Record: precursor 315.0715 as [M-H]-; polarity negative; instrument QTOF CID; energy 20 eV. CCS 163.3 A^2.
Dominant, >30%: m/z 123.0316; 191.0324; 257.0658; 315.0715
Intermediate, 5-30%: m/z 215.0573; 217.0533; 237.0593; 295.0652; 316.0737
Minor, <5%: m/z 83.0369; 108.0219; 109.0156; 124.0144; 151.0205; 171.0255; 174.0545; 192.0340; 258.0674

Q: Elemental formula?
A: C12H11F3N4O3
Q: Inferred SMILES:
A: O=C(COc1ccccc1OCC(F)(F)F)Nc1nnc[nH]1
